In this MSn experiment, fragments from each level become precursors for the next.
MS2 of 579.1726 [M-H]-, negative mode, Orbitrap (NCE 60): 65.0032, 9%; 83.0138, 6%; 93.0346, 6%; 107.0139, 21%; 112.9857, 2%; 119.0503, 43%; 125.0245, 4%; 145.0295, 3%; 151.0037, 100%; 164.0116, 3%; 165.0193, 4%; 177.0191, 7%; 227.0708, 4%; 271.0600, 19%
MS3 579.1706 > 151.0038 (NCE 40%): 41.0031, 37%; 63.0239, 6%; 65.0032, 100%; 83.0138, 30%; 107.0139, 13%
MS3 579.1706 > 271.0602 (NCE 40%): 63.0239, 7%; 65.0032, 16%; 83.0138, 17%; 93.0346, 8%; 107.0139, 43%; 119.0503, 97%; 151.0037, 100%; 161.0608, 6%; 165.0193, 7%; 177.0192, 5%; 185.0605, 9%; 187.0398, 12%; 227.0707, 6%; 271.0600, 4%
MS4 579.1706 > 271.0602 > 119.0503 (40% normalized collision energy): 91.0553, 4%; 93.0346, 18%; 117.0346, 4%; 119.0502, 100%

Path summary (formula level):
C27H31O14- -(C20H28O10)-> C7H3O4-
C27H31O14- -(C12H20O9)-> C15H11O5- -(C7H4O4)-> C8H7O-
Formula: C27H32O14
Smiles: CC1OC(OCC2OC(Oc3cc(O)c4c(c3)OC(c3ccc(O)cc3)CC4=O)C(O)C(O)C2O)C(O)C(O)C1O
Name: Naringenin-7-O-rutinoside
Main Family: Rutaceae
